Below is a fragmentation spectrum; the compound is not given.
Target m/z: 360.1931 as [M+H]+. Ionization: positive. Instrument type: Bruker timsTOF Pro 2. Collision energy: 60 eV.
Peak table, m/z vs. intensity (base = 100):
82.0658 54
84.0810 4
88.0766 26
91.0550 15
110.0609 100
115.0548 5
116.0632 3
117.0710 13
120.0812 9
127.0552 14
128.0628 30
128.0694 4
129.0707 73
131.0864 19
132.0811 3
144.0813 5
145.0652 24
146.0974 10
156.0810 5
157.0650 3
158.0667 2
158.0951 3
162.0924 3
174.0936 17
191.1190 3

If [M+H]+ is correct, the neutral compound is 360.1931 - 1.0073 = 359.1858 Da.
Mass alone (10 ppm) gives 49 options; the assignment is C19H25N3O4, error +3.7 ppm, RDBE 9.
So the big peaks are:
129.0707 C10H9+, loss of C9H17N3O4
128.0628 C10H8+, loss of C9H18N3O4
110.0609 C6H8NO+, loss of C13H18N2O3
88.0766 C4H10NO+, loss of C15H16N2O3
82.0658 C5H8N+, loss of C14H18N2O4
Assign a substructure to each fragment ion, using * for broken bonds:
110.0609 *CCN1CC(*)CC1=O
88.0766 *CN(*)CCOC
Which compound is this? rac-(3R,4S)-1-[1-(2-methoxyethyl)-5-oxopyrrolidine-3-carbonyl]-4-phenylpyrrolidine-3-carboxamide, C19H25N3O4, SMILES COCCN1CC(C(=O)N2CC(C(N)=O)C(c3ccccc3)C2)CC1=O.
